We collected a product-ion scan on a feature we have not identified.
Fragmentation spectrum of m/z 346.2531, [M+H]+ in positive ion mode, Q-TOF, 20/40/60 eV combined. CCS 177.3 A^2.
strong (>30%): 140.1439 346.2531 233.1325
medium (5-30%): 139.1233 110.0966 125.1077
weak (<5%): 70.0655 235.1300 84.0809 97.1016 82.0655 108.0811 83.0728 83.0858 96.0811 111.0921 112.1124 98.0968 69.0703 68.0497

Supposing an [M+H]+ ion, M works out to 346.2531 - 1.0073 = 345.2458 Da.
Formula: C17H35N3O2S, +2.4 ppm, RDBE 2 (one of 12 candidates at 10 ppm).
Major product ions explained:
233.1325 C10H21N2O2S+, loss of C7H15N
140.1439 C9H18N+, loss of C8H18N2O2S
139.1233 C8H15N2+, loss of C9H21NO2S
125.1077 C7H13N2+, loss of C10H23NO2S
110.0966 C7H12N+, loss of C10H24N2O2S
84.0809 C5H10N+, loss of C12H26N2O2S; tetrahydropyridinium (piperidine type)
70.0655 C4H8N+, loss of C13H28N2O2S
Substructure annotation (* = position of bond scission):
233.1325 *CCN1CCC(N(C)S(=O)(=O)CC)CC1
140.1439 *CCN1CC(C)CC(C)C1
139.1233 *CCN1CCC(N(*)C)CC1
125.1077 *CN1CCC(N(*)C)CC1
Solution: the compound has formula C17H35N3O2S and SMILES CCS(=O)(=O)N(C)C1CCN(CCN2CC(C)CC(C)C2)CC1.
